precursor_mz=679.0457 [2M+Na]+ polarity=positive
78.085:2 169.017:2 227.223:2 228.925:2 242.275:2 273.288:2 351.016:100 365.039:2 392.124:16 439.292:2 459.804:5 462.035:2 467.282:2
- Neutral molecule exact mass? 328.0285
- MolecularFormula: C13H13ClN2O4S
- Which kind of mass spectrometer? Bruker timsTOF Pro 2
- CE: 40 eV
- CCS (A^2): 237.7
